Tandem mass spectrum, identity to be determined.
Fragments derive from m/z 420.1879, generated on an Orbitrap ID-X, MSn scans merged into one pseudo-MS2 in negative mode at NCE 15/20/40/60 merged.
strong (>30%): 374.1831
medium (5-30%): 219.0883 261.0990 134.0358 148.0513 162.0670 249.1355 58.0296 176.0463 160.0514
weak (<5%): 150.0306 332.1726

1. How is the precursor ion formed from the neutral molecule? [M+HCOO]-
2. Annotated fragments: 374.1831 C18H24N5O4-; 261.0990 C12H13N4O3-; 219.0883 C10H11N4O2-
3. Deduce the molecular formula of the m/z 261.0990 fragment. C12H13N4O3-
4. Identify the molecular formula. C18H25N5O4
5. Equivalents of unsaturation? 9
6. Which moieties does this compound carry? amide; lactam; methoxy; pyridine; piperazine
7. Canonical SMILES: COc1ccc(NC(=O)C2CCNC(=O)C2)c(N2CCN(C(C)=O)CC2)n1
8. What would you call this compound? N-[2-(4-acetylpiperazin-1-yl)-6-methoxypyridin-3-yl]-2-oxopiperidine-4-carboxamide
